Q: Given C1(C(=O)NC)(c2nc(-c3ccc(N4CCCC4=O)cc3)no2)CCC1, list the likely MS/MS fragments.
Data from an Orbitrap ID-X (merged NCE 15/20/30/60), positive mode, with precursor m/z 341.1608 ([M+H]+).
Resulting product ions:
Strong:
58.0288 [C2H4NO+] 112.0756 [C6H10NO+] 140.0706 158.0811
Medium:
55.0543 [C4H7+] 58.0652 [C3H8N+] 84.0809 [C5H10N+] 96.0806 [C6H10N+] 202.0975 [C11H12N3O+]
Weak:
42.0340 [C2H4N+] 53.0387 [C4H5+] 106.0653 [C7H8N+] 341.1598 [C18H21N4O3+]
